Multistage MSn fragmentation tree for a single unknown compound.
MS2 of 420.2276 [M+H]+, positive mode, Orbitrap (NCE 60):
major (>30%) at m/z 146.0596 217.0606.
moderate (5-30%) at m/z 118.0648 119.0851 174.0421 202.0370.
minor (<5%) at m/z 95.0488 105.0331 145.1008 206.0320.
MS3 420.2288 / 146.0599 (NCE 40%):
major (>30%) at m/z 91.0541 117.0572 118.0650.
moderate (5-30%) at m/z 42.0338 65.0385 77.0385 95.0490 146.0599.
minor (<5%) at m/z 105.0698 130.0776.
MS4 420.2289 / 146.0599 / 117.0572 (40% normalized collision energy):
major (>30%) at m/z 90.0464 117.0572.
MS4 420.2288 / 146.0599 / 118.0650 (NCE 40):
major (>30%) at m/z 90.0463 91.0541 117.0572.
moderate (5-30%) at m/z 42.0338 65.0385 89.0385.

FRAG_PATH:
C25H30N3O3+, minus C16H22N2O2 gives C9H8NO+, minus CHO gives C8H7N+
C25H30N3O3+, minus C16H22N2O2 gives C9H8NO+, minus CO gives C8H8N+
1. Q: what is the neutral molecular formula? C25H29N3O3
2. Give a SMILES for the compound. Cc1ccc(CC2CCN(C(=O)c3ccc(C4(C)NC(=O)NC4=O)cc3)CC2)cc1C
